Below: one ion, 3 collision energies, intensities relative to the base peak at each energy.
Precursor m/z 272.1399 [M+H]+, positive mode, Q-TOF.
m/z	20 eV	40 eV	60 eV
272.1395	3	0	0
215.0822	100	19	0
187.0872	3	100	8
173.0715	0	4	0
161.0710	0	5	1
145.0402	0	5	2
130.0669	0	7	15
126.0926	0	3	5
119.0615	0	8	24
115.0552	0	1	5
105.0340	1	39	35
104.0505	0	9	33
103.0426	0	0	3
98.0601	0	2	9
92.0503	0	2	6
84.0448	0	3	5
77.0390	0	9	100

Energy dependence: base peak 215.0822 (C12H11N2O2+) at low CE -> 77.0390 (C6H5+) at high CE.
- Which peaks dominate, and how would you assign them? 215.0822 C12H11N2O2+, 187.0872 C11H11N2O+, 119.0615 C7H7N2+, 77.0390 C6H5+
- What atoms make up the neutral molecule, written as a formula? C15H17N3O2
- Elucidated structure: O=C(CCCc1nnc(-c2ccccc2)o1)N1CCC1
